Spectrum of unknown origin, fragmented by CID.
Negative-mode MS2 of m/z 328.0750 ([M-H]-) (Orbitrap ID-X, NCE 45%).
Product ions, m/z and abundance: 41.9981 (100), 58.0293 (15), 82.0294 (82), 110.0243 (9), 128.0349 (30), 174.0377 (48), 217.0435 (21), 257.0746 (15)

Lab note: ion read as [M-H]-, so M = 328.0750 + 1.0073 = 329.0823 Da.
Accurate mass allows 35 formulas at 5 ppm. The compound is C16H15N3O3S (-3.5 ppm, 11 rings plus double bonds).
Fragment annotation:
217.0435 C11H9N2OS-, loss of C5H5NO2
174.0377 C10H8NS-, loss of C6H6N2O3
82.0294 C4H4NO-, loss of C12H10N2O2S
58.0293 C2H4NO-, loss of C14H10N2O2S
41.9981 CNO-, loss of C15H14N2O2S; cyanate
Candidate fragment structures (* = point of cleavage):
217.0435 *NC(=O)c1cccc(-c2nc(C)cs2)c1
174.0377 *c1cccc(-c2nc(C)cs2)c1
58.0293 *CC(=O)N*
Formula C16H15N3O3S - structure Cc1csc(-c2cccc(C(=O)NC3CCC(=O)NC3=O)c2)n1.
